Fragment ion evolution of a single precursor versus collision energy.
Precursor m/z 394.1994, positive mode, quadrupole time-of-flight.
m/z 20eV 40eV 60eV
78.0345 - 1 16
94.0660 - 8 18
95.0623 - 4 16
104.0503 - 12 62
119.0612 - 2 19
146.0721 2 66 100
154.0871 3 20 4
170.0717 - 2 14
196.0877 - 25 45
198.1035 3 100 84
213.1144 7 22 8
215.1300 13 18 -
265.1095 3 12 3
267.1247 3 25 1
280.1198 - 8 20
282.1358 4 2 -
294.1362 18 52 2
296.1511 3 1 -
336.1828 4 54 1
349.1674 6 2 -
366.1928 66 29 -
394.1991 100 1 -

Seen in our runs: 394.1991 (C20H24N7O2+) tops the low-energy scan, 146.0721 (C8H8N3+) tops the high-energy scan.
Fragmented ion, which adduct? [M+H]+. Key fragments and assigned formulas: 215.1300 C12H15N4+, 213.1144 C12H13N4+, 198.1035 C12H12N3+, 196.0877 C12H10N3+, 170.0717 C10H8N3+, 146.0721 C8H8N3+, 119.0612 C7H7N2+, 78.0345 C5H4N+. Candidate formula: C20H23N7O2. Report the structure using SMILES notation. CC1(Cn2cc(C(=O)N3CCCC3c3nc(-c4ccccc4)n[nH]3)nn2)COC1.
